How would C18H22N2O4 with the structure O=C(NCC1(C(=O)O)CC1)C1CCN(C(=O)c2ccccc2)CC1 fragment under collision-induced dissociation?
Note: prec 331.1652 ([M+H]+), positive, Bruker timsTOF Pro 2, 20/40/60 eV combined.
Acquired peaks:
**ABUNDANT [> 30 %]** 77.0392 [C6H5+]; 105.0339 [C7H5O+]; 215.1187 [C13H15N2O+]; 331.1658 [C18H23N2O4+]
**LESS ABUNDANT [5–30 %]** 188.1081 [C12H14NO+]; 216.1022 [C13H14NO2+]; 313.1554 [C18H21N2O3+]
**LOW ABUNDANCE [≤ 5 %]** 209.1296 [C11H17N2O2+]
